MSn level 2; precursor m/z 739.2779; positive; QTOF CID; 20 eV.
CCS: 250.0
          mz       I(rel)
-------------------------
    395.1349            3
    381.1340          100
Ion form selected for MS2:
[2M+Na]+
Deduce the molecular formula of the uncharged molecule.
C18H19FN4O3
What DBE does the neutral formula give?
11
